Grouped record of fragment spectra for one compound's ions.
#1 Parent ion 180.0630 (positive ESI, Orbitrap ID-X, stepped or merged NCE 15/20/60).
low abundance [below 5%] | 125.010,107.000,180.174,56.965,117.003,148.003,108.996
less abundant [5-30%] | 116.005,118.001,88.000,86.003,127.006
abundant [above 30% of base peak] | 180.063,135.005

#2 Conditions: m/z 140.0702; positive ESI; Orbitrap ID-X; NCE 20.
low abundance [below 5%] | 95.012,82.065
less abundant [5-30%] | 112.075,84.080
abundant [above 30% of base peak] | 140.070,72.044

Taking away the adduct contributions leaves 157.0738 from 180.0630 as [M+Na]+; 157.0735 from 140.0702 as [M+H-H2O]+.
Formula	C7H11NO3
Fragments	from the [M+Na]+ precursor, 135.005 C5H4NaO3+
Smiles	CN(C)C(=O)C1CC1C(=O)O
